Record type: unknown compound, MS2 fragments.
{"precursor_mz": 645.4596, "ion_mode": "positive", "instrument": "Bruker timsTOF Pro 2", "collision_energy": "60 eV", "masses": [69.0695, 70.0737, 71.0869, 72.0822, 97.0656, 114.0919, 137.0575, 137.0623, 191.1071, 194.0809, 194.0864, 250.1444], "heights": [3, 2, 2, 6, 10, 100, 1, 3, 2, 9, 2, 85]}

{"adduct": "[2M+H]+", "formula": "C18H30N2O3", "smiles": "COc1cc(CNC(C)(C)C)ccc1OCC(=O)NC(C)(C)C", "name": "N-tert-butyl-2-{4-[(tert-butylamino)methyl]-2-methoxyphenoxy}acetamide"}
